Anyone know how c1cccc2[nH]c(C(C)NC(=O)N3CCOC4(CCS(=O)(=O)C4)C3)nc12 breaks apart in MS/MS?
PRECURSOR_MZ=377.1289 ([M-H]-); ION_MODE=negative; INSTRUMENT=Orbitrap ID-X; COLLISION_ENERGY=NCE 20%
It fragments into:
LOW ABUNDANCE [below 5%]: [190.055]
LESS ABUNDANT [5-30%]: [143.061 / 160.088 / 247.120 / 313.167 / 377.130]
ABUNDANT [above 30% of base peak]: [186.067]
